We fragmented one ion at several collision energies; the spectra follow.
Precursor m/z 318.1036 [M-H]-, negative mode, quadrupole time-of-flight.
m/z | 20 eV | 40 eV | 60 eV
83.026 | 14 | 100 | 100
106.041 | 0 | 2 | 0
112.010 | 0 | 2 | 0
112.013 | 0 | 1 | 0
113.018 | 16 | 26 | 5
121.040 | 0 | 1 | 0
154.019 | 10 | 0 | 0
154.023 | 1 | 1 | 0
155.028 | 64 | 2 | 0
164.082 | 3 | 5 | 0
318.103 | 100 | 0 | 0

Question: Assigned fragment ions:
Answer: 155.028 C6H7N2OS-; 113.018 C4H5N2S-
Question: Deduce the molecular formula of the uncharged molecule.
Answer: C14H17N5O2S
Question: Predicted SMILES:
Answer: CC(=O)Nc1nc(CN2CCc3nn(C)c(=O)cc3C2)cs1
